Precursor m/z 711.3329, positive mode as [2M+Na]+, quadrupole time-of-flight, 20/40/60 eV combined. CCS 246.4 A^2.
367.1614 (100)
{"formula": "C17H23F3N2O2"}
